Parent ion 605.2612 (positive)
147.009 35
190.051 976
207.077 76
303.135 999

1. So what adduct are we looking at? [2M+H]+
2. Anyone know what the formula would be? C16H18N2O4
3. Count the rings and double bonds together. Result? 9
4. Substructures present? amide; lactam; alcohol; benzene ring; piperidine
5. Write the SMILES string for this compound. O=C1NCCOc2ccc(C(=O)N3CCC4(O)CC4C3)cc21
6. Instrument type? Bruker timsTOF Pro 2
7. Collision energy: 20/40/60 eV combined
8. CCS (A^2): 234.1
